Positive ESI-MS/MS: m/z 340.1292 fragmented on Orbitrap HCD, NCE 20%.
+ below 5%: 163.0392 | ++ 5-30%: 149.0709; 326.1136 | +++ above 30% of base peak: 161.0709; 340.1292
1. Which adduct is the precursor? [M+H]+
2. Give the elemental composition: C18H17N3O4
3. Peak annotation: 326.1136 C17H16N3O4+; 161.0709 C9H9N2O+; 149.0709 C8H9N2O+
4. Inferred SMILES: COC(=O)c1ccc(C(=O)NCc2ccc(-c3ccnn3C)o2)cc1
